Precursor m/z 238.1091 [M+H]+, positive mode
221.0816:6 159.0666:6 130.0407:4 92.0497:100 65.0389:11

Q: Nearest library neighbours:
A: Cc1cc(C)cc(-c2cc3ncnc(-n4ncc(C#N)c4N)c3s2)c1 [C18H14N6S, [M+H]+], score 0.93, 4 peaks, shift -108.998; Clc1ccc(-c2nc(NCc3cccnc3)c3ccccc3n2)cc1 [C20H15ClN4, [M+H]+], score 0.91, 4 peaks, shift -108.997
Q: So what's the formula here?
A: C13H11N5
Q: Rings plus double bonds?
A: 11
Q: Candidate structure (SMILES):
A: n1ccnc2nc(NCc3cccnc3)ccc12
Q: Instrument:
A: Bruker timsTOF Pro 2
Q: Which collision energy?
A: 40 eV
Q: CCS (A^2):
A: 153.4
